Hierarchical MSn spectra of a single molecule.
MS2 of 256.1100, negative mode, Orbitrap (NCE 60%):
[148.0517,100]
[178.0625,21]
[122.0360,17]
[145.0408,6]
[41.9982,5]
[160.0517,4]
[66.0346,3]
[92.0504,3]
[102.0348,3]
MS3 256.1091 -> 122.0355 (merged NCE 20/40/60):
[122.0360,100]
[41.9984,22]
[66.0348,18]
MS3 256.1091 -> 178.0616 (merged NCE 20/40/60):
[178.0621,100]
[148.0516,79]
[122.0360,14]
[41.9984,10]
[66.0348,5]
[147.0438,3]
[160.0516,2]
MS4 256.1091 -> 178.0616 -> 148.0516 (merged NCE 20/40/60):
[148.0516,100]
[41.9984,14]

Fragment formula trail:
C14H14N3O2- -(C9H10O)-> C5H4N3O-
C14H14N3O2- -(C6H6)-> C8H8N3O2- -(CH2O)-> C7H6N3O-
adduct	[M-H]-
formula	C14H15N3O2
name	N-[3-(oxolan-2-yl)-1H-pyrazol-5-yl]benzamide
smiles	O=C(Nc1cc(C2CCCO2)n[nH]1)c1ccccc1
